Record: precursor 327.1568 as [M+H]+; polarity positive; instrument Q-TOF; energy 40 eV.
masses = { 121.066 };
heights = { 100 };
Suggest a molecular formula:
C16H18N6O2
Annotate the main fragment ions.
121.066 C8H9O+
Identify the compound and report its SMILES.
COc1ccc(Cn2cc(C(=O)N(C)Cc3nnc[nH]3)cn2)cc1
